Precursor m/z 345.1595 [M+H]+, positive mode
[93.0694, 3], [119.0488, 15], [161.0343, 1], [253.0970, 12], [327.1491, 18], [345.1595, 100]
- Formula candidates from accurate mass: C15H30Cl2O4 (+0.3 ppm), C22H20N2O2 (-0.7 ppm), C14H30ClO5P (+0.8 ppm), C9H19F3N8O3 (-2.9 ppm), C16H26Cl2N4 (-3.6 ppm); 31 CHNOPSFCl formulas within 5 ppm
- Proposed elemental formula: C22H20N2O2
- Detected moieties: amide, benzene ring
- Suggested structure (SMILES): Cc1ccc(C(=O)Nc2cccc(NC(=O)c3ccc(C)cc3)c2)cc1
- Instrument: Orbitrap ID-X
- Energy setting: 20% (normalized)
